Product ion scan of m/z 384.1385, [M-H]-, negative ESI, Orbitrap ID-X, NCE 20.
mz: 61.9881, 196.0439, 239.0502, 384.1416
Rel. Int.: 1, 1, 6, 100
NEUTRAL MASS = 385.1460
PRECURSOR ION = C20H22N3O3S-
FORMULA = C20H23N3O3S
RDBE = 11
SMILES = CN1Cc2ccccc2C(NC(=O)c2cc3c(c(S(N)(=O)=O)c2)CCC3)C1
NAME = N-(2-methyl-1,2,3,4-tetrahydroisoquinolin-4-yl)-7-sulfamoyl-2,3-dihydro-1H-indene-5-carboxamide
